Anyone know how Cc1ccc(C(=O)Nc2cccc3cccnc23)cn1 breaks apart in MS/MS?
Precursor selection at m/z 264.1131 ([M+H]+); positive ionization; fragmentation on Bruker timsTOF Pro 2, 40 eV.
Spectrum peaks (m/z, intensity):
strong (>30%): 92.0498 [C6H6N+] 120.0448 [C7H6NO+]
medium (5-30%): 65.0385 128.0497 [C9H6N+] 246.1022 [C16H12N3+]
weak (<5%): 101.0387
CCS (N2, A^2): 159.5
